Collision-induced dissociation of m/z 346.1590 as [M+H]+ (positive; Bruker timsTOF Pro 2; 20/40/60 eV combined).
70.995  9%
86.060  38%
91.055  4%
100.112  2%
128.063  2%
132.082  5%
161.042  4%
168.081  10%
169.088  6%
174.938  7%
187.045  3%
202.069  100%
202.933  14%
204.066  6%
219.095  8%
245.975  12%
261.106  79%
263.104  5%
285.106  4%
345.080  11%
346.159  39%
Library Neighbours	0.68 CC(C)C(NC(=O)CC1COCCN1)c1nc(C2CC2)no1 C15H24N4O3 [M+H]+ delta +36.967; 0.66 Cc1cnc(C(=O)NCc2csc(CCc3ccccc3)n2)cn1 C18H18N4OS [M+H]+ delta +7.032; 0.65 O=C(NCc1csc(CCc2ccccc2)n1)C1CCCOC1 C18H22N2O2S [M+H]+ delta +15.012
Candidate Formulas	C18H23N3O2S (+1.8 ppm), C23H20FNO (-3.4 ppm), C12H26Cl2FN5O (+5.4 ppm), C11H20FN9OS (+6.3 ppm), C9H22F2N7O3P (+7.9 ppm); 57 CHNOPSFCl formulas within 10 ppm
Formula	C18H23N3O2S
Precursor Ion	C18H24N3O2S+
Fragments	261.106 C14H17N2OS+, 202.069 C12H12NS+, 86.060 C4H8NO+
Rdbe	9
Smiles	O=C(CC1COCCN1)NCc1csc(CCc2ccccc2)n1
